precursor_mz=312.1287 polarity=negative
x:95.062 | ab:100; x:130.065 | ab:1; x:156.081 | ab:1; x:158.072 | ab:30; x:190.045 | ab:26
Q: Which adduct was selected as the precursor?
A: [M-H]-
Q: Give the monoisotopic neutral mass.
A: 313.1361
Q: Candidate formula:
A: C16H19N5S
Q: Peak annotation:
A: 190.045 C9H8N3S-; 158.072 C9H8N3-; 95.062 C5H7N2-
Q: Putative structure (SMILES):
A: Cc1ccc(-c2nnc(SCCn3nc(C)cc3C)[nH]2)cc1
Q: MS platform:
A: Bruker timsTOF Pro 2
Q: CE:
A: 60 eV
Q: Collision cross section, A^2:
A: 182.6
